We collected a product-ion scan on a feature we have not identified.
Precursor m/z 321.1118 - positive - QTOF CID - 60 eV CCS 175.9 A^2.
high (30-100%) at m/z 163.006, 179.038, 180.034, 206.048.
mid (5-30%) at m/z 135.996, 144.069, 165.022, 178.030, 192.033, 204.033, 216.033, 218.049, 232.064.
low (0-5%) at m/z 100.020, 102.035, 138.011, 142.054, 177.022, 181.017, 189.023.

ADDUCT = [M+H]+
NEUTRAL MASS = 320.1040
PRECURSOR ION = C15H18ClN4O2+
FRAGMENTS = 192.033 C9H7ClN3+, 180.034 C8H7ClN3+, 163.006 C8H4ClN2+
FORMULA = C15H17ClN4O2
RDBE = 9
GROUPS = amide; methoxy; aniline nitrogen; pyridine; piperazine; aryl chloride
SMILES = COCC(=O)N1CCN(c2ccc3cc(Cl)cnc3n2)CC1
